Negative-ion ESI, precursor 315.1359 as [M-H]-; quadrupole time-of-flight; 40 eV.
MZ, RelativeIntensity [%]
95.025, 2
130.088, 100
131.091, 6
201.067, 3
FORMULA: C17H20N2O4
SMILES: CCCC(C)(NC(=O)Cc1coc(-c2ccccc2)n1)C(=O)O
